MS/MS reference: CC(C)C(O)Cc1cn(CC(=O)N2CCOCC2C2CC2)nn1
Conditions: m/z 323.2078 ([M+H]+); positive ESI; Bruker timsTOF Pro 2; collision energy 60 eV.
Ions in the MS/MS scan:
77.039 100
85.052 91
107.073 62
106.065 58
80.049 57
94.065 55
86.060 54
98.060 54
CCS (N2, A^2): 184.4
